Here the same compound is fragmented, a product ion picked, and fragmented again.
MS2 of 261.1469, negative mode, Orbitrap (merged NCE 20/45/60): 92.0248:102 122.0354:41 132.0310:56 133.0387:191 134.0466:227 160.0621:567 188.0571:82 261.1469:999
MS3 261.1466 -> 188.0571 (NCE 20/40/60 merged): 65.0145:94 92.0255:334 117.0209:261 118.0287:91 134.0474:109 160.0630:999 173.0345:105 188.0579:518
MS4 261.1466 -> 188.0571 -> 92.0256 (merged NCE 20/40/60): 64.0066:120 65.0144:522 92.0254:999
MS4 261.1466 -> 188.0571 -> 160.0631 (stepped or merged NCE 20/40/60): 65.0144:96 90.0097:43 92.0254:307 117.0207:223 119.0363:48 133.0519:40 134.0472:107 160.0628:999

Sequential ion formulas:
C12H17N6O- -(C4H11N)-> C8H6N5O- -(CO)-> C7H6N5-
adduct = [M-H]-
formula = C12H18N6O
smiles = CC(Nc1ncnc2nc[nH]c12)C(=O)NC(C)(C)C
